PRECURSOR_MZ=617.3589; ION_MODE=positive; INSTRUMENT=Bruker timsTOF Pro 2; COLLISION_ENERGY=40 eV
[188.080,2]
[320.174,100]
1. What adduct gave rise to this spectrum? [2M+Na]+
2. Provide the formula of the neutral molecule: C18H23N3O
3. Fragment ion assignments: 320.174 C18H23N3NaO+
4. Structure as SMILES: Cc1ccc(C(C)N(C)C(=O)c2cc3n(n2)CCC3)c(C)c1
